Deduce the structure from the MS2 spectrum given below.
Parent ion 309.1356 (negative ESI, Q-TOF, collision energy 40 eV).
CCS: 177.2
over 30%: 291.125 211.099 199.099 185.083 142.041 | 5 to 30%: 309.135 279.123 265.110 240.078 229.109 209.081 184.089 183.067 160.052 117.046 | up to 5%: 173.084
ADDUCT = [M-H]-
NEUTRAL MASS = 310.1430
PRECURSOR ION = C17H17N4O2-
FORMULA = C17H18N4O2
GROUPS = benzene ring; morpholine; furan; pyrimidine
NAME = N-[(furan-2-yl)methyl]-2-(morpholin-4-yl)quinazolin-4-amine
SMILES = c1coc(CNc2nc(N3CCOCC3)nc3ccccc23)c1
